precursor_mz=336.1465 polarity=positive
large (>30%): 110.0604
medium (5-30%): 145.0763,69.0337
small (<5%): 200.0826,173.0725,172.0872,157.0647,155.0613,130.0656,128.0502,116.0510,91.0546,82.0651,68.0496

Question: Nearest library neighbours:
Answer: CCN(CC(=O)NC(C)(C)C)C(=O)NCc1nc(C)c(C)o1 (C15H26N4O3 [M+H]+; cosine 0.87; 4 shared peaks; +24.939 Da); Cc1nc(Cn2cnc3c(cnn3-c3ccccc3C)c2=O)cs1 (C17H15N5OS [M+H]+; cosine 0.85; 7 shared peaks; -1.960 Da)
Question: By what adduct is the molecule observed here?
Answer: [M+H]+
Question: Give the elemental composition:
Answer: C18H17N5O2
Question: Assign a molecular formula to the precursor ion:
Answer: C18H18N5O2+
Question: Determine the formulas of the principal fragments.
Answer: 110.0604 C6H8NO+, 82.0651 C5H8N+, 68.0496 C4H6N+
Question: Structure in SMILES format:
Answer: Cc1ccccc1-n1ncc2c(=O)n(Cc3nc(C)c(C)o3)cnc21
Question: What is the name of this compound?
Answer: 5-[(4,5-dimethyl-1,3-oxazol-2-yl)methyl]-1-(2-methylphenyl)-1H,4H,5H-pyrazolo[3,4-d]pyrimidin-4-one
Question: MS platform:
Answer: Bruker timsTOF Pro 2
Question: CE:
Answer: 60 eV
Question: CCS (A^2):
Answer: 185.0
